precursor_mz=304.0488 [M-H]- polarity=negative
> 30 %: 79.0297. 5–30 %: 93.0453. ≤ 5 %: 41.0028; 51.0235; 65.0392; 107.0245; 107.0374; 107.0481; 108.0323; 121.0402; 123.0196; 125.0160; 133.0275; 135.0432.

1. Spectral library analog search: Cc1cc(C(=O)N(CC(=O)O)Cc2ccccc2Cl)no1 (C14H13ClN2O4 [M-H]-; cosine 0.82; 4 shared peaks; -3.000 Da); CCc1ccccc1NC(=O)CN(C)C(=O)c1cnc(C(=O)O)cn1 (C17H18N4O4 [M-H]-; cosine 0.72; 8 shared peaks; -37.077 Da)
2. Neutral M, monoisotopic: 305.0567
3. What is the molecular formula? C14H12ClN3O3
4. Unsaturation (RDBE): 10
5. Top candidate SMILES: O=C(O)CN(Cc1ccc(Cl)cc1)C(=O)c1ccnnc1
6. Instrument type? Orbitrap ID-X
7. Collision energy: 60% (normalized)
